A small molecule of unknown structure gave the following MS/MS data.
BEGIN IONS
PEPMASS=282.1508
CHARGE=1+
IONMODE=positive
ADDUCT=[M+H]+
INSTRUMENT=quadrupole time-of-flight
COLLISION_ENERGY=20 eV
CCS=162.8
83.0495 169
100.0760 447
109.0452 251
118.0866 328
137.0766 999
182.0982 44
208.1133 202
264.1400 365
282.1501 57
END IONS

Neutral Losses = H2O (water) to 264.1400
Formula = C15H20FNO3
Groups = carboxylic acid, amide, benzene ring, aryl fluoride
Smiles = CCC(C(=O)NC(C)C(C)C(=O)O)c1ccc(F)cc1
